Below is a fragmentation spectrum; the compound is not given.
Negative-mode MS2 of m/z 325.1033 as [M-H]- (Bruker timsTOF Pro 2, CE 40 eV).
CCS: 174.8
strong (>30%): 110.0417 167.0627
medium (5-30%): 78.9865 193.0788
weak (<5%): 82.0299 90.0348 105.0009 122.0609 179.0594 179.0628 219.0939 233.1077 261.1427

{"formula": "C15H19FN2O3S", "smiles": "O=C(CN1CCS(=O)(=O)CC1C1CC1)Nc1cccc(F)c1", "name": "2-(3-cyclopropyl-1,1-dioxo-1lambda6-thiomorpholin-4-yl)-N-(3-fluorophenyl)acetamide"}
